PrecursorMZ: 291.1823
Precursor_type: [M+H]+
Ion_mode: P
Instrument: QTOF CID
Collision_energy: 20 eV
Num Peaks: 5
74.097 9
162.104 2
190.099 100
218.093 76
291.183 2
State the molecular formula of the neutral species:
C15H22N4O2
Annotation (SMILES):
CCc1nn(CC(=O)N(CC)CC)c(=O)c(C#N)c1CC
